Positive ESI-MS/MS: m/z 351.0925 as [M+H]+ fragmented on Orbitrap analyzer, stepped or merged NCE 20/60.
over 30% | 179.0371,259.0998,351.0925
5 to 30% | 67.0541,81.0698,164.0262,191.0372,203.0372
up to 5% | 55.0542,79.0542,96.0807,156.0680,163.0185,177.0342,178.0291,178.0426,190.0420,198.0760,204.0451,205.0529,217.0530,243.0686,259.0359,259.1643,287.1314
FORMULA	C17H19ClN2O2S
FRAGMENTS	259.0998 C15H16ClN2+; 179.0371 C9H8ClN2+; 164.0262 C9H7ClN+
SMILES	O=S1(=O)CCC2(CCCN(c3ccnc4cc(Cl)ccc34)C2)C1
